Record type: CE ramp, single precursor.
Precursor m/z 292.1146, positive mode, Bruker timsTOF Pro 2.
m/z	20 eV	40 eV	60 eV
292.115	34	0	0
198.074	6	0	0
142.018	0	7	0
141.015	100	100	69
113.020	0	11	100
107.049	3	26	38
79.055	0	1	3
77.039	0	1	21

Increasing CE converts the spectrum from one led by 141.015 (C7H3F2O+) to one led by 113.020 (C6H3F2+).
1. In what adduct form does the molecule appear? [M+H]+
2. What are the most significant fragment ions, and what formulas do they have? 141.015 C7H3F2O+; 113.020 C6H3F2+; 107.049 C7H7O+; 77.039 C6H5+
3. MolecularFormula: C16H15F2NO2
4. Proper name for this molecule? 2,4-difluoro-N-[3-(4-hydroxyphenyl)propyl]benzamide
5. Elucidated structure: O=C(NCCCc1ccc(O)cc1)c1ccc(F)cc1F
